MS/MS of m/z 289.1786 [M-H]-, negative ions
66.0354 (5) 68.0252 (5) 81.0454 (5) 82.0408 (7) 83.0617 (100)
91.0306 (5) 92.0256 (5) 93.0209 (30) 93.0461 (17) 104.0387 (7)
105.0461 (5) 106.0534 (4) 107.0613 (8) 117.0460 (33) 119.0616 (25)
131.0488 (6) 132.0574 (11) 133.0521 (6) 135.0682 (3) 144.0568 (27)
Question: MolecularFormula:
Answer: C14H22N6O
Question: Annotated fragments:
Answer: 144.0568 C8H6N3-; 119.0616 C7H7N2-; 117.0460 C7H5N2-; 93.0209 C3HN4-; 83.0617 C4H7N2-
Question: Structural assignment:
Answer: CCCn1ncnc1CN1CC(OC)CC1c1ncc[nH]1
Question: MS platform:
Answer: Bruker timsTOF Pro 2
Question: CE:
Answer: 60 eV
Question: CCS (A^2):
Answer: 165.9
